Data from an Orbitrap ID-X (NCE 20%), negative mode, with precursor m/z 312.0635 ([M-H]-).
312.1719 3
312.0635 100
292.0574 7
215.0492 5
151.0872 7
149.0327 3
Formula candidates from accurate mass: C10H14F3N3O3S (-0.1 ppm), C8H8F5N7O (-0.9 ppm), C11H7F4N7 (+2.8 ppm), C7H12F5N3O5 (+3.4 ppm), C13H16FN3OS2 (-3.5 ppm); 27 CHNOPSFCl formulas within 5 ppm
Candidate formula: C10H14F3N3O3S
Product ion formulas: 292.0574 C10H12F2N3O3S-; 215.0492 C8H11N2O3S-; 151.0872 C8H11N2O-
From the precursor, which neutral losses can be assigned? FH (hydrogen fluoride) to 292.0574
Please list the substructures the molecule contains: sulfonamide; pyrazole; trifluoromethyl
SMILES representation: O=S(=O)(NCC(F)(F)F)c1cnn(C2CCOCC2)c1
